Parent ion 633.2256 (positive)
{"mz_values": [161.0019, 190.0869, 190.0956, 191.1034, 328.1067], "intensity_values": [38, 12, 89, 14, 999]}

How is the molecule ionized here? [2M+Na]+
Q: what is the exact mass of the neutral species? 305.1176
Determine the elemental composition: C15H16FN3O3
Which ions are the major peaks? 328.1067 C15H16FN3NaO3+; 190.0956 C8H13N3NaO+
Give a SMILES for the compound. C1CCN(C(=O)c2cc(F)ccc2O)C(c2nc(C)no2)C1
Instrument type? Bruker timsTOF Pro 2
CE: 40 eV
Collision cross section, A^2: 242.9
